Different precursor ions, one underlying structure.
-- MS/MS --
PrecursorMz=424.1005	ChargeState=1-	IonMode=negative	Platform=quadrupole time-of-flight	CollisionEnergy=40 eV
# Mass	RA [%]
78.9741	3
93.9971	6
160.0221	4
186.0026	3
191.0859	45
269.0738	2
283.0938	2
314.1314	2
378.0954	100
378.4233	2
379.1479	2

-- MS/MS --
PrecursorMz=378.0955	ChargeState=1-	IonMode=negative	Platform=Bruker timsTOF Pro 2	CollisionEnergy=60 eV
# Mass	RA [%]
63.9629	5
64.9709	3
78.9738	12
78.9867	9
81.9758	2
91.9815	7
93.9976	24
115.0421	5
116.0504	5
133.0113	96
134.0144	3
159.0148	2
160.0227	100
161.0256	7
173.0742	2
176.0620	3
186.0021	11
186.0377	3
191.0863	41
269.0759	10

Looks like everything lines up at 379.1023 from 424.1005 as [M+HCOO]-; 379.1028 from 378.0955 as [M-H]- neutral.
Formula	C17H21N3O3S2
Fragments	from the [M-H]- precursor, 269.0759 C15H13N2OS-, 186.0021 C10H4NOS-, 160.0227 C9H6NS-, 93.9976 CH4NO2S-, 78.9738 HNO2S-
Smiles	CS(=O)(=O)NCC1CCCN(C(=O)c2ncsc2-c2ccccc2)C1
